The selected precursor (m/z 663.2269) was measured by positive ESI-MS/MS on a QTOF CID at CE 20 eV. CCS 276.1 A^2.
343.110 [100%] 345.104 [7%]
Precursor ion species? [2M+Na]+. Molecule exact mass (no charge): 320.1195. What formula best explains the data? C16H20N2O3S. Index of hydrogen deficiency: 8.
